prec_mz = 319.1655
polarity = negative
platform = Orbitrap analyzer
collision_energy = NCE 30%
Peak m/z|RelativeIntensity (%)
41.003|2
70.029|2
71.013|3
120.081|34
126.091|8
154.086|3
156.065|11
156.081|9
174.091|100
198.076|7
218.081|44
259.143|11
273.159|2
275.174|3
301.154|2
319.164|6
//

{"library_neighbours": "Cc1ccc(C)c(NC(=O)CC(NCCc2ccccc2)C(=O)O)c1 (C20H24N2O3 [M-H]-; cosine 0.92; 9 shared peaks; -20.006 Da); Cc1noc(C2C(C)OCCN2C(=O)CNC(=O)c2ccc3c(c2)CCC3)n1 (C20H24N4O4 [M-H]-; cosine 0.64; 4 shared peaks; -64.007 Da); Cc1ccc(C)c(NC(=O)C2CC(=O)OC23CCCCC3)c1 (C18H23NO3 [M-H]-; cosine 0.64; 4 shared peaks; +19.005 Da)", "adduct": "[M-H]-", "formula": "C17H24N2O4", "fragments": "218.081 C12H12NO3-; 174.091 C11H12NO-; 120.081 C8H10N-", "smiles": "CCc1ccccc1NC(=O)CC(NCC1CCCO1)C(=O)O"}
